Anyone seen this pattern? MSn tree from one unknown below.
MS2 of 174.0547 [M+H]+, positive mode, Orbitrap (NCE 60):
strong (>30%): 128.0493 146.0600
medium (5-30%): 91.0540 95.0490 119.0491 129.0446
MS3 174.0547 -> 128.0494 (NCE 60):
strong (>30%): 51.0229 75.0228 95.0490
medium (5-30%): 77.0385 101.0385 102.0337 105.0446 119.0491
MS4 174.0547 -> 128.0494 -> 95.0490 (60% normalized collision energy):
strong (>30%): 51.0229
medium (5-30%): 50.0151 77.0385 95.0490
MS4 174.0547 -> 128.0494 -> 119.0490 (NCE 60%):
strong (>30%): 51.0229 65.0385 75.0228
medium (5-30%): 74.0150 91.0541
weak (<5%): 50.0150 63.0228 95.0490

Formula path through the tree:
C10H8NO2+ -(CH2O2)-> C9H6N+
Formula	C10H7NO2
Smiles	O=C(O)c1ccc2ccccc2n1
Name	Quinoline-2-carboxylic acid
